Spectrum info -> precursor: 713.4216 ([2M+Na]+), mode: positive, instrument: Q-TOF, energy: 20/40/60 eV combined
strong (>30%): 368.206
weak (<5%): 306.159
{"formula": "C18H27N5O2", "fragments": "368.206 C18H27N5NaO2+"}
